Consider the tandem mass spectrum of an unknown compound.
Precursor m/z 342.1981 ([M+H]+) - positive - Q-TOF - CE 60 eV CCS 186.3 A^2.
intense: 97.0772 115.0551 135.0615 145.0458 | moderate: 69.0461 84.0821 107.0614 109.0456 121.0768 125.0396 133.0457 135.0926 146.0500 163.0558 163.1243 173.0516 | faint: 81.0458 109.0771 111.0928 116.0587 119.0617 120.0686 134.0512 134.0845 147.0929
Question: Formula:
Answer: C20H24FN3O
Question: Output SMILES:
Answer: CCn1ccnc1C1CCCCN1C(=O)C1CC1c1ccc(F)cc1
